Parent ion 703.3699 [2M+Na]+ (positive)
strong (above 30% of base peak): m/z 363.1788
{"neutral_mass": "340.1899", "formula": "C19H24N4O2", "fragments": "363.1788 C19H24N4NaO2+", "rdbe": "10", "instrument": "Bruker timsTOF Pro 2", "collision_energy": "60 eV", "ccs": "277.4"}
